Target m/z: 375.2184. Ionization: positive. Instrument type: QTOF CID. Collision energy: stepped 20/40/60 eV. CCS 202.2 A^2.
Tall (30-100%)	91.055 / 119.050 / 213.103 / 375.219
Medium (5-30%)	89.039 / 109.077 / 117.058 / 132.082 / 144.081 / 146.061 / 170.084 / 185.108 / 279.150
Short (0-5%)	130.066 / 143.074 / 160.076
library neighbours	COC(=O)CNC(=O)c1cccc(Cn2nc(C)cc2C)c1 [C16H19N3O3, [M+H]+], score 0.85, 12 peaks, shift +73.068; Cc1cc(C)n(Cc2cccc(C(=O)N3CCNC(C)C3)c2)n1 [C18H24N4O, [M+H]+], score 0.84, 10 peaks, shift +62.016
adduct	[M+H]+
formula	C23H26N4O
fragments	213.103 C13H13N2O+, 185.108 C12H13N2+, 146.061 C9H8NO+, 119.050 C8H7O+, 91.055 C7H7+
smiles	Cc1cc(C)n(Cc2cccc(C(=O)N3CC(N)C(c4ccccc4)C3)c2)n1
